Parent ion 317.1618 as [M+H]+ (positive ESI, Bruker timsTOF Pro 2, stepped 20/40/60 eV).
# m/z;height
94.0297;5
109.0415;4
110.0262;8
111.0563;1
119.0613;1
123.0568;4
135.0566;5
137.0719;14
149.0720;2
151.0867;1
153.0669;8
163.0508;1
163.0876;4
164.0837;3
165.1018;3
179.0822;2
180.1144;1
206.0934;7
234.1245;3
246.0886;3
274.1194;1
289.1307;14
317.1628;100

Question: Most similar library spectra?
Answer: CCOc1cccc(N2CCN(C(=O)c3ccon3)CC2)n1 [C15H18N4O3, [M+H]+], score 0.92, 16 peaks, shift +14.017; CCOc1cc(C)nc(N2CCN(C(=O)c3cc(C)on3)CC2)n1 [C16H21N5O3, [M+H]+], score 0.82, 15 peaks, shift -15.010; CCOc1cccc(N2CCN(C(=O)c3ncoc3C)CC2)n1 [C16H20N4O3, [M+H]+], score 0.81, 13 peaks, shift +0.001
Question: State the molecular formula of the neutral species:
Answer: C16H20N4O3
Question: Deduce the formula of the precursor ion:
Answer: C16H21N4O3+
Question: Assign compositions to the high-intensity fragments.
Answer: 289.1307 C14H17N4O3+, 206.0934 C10H12N3O2+, 153.0669 C7H9N2O2+, 137.0719 C7H9N2O+, 135.0566 C7H7N2O+, 110.0262 C5H4NO2+, 109.0415 C5H5N2O+, 94.0297 C5H4NO+
Question: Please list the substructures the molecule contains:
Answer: amide; pyridine; piperazine
Question: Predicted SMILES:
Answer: CCOc1cccc(N2CCN(C(=O)c3cc(C)on3)CC2)n1
